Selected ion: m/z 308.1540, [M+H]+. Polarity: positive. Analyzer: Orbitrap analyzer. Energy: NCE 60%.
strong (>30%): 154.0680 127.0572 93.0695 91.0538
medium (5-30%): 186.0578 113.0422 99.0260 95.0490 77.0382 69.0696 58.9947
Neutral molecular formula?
C14H21N5OS
Determine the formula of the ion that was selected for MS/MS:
C14H22N5OS+
Structure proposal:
CN(C)C(=O)c1cn[nH]c1NCc1ncc(C(C)(C)C)s1
